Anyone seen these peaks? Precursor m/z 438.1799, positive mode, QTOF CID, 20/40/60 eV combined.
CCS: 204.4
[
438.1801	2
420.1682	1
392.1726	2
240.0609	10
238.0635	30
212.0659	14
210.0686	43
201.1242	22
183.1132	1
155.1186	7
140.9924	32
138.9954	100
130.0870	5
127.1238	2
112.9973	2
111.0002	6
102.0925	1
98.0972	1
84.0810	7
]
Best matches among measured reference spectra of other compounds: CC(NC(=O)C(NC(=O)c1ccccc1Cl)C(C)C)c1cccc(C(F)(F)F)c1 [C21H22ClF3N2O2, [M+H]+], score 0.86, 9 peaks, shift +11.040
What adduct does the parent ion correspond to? [M+H]+
Proposed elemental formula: C21H28ClN3O5
Which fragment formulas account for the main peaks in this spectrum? 238.0635 C12H13ClNO2+, 210.0686 C11H13ClNO+, 138.9954 C7H4ClO+
Molecular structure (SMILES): CC(C)C(NC(=O)c1ccccc1Cl)C(=O)NC1CCN(C(C(=O)O)C(C)C)C1=O
Name: 2-(3-{2-[(2-chlorophenyl)formamido]-3-methylbutanamido}-2-oxopyrrolidin-1-yl)-3-methylbutanoic acid
